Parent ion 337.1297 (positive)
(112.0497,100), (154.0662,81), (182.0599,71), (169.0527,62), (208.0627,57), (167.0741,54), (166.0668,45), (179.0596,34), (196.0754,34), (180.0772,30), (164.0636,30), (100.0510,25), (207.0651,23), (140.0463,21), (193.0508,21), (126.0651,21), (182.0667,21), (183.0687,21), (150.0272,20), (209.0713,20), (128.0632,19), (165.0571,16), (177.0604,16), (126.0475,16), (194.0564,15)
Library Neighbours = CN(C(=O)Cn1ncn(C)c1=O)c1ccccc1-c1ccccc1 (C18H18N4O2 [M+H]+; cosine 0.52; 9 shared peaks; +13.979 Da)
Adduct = [M+H]+
Neutral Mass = 336.1222
Candidate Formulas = C9H18FN8O3P (+0.2 ppm), C17H24Cl2F2 (+0.3 ppm), C11H21F4N2O3P (-0.5 ppm), C18H16N4O3 (+0.5 ppm); 69 CHNOPSFCl formulas within 10 ppm
Formula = C18H16N4O3
Smiles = COc1ccc2ccccc2c1-c1cc(Cn2ncn(C)c2=O)on1
Instrument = Bruker timsTOF Pro 2
Collision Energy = 60 eV
Ccs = 179.3
